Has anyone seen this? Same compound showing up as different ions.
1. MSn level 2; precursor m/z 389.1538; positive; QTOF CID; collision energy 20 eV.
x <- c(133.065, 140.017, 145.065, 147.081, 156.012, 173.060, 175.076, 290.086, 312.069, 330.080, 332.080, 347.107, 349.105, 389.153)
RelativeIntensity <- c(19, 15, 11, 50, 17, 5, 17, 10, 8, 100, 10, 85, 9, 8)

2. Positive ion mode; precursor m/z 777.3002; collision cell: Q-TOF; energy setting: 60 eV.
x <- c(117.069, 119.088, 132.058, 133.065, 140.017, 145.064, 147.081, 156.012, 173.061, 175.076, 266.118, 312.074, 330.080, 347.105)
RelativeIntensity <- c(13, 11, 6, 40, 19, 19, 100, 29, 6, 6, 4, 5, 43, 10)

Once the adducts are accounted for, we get 388.1465 from 389.1538 as [M+H]+, 388.1465 from 777.3002 as [2M+H]+.
FORMULA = C20H24N2O4S
FRAGMENTS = from the [M+H]+ precursor, 347.107 C17H19N2O4S+, 330.080 C17H16NO4S+, 175.076 C11H11O2+, 147.081 C10H11O+, 133.065 C9H9O+
SMILES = CC(C)NS(=O)(=O)c1ccc(NC(=O)COc2ccc3c(c2)CCC3)cc1
